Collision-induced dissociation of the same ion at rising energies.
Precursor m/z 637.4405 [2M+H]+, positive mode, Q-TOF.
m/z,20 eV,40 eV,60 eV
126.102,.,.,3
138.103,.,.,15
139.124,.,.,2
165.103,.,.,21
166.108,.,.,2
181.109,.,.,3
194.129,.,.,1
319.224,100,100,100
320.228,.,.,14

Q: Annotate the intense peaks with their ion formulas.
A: 319.224 C16H27N6O+, 165.103 C9H13N2O+, 138.103 C7H12N3+
Q: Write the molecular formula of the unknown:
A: C16H26N6O
Q: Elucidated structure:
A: CC(C)c1nnc(CNC(=O)c2cc(C(C)(C)C)nn2C)n1C
Q: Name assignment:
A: 3-tert-butyl-1-methyl-N-{[4-methyl-5-(propan-2-yl)-4H-1,2,4-triazol-3-yl]methyl}-1H-pyrazole-5-carboxamide
